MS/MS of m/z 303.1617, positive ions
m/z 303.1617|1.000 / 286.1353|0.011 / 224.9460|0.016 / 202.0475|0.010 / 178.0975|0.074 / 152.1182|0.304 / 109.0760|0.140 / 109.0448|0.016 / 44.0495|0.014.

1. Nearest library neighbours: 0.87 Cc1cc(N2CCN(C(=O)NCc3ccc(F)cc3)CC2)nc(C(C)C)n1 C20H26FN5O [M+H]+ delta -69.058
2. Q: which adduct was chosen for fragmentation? [M+H]+
3. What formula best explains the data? C16H19FN4O
4. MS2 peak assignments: 178.0975 C9H12N3O+; 152.1182 C8H14N3+; 109.0760 C6H9N2+
5. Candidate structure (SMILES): Cn1ncc2c1CCCN(C(=O)NCc1ccc(F)cc1)C2
6. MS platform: Orbitrap ID-X
7. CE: NCE 20
